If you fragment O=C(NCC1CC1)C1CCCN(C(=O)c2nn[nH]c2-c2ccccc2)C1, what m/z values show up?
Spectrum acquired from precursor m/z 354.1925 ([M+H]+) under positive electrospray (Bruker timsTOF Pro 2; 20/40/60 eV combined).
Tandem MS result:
mz:
84.0810 89.0387 91.0544 103.0545 104.0502 112.0760 116.0503 118.0655 146.0605 158.0970 165.1393 172.0508 181.1340 183.1497 223.1444 227.1189 255.1141 298.1917 326.1866 354.1928
int:
688 239 267 298 267 812 377 260 812 204 415 370 566 894 885 646 815 400 826 1000
Ion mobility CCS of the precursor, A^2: 190.5
